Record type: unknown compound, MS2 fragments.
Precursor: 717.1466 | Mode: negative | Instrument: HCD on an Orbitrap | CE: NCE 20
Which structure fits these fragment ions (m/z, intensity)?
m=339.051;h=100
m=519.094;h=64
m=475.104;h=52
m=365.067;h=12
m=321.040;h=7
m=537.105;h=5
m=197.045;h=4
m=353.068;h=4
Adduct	[M-H]-
Neutral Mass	718.1534
Precursor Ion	C36H29O16-
Fragments	537.105 C27H21O12-, 519.094 C27H19O11-, 475.104 C26H19O9-, 365.067 C20H13O7-, 353.068 C19H13O7-, 339.051 C18H11O7-, 321.040 C18H9O6-, 197.045 C9H9O5-
Formula	C36H30O16
Rdbe	22
Class	Lignans, neolignans and related compounds / Aryltetralin lignans
Np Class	Shikimates and Phenylpropanoids > Lignans
Groups	carboxylic acid; ester; phenol; benzene ring
Smiles	O=C(OC(Cc1ccc(O)c(O)c1)C(=O)O)C1=Cc2cc(O)c(O)cc2C(c2ccc(O)c(O)c2)C1C(=O)OC(Cc1ccc(O)c(O)c1)C(=O)O
Name	Rabdosiin
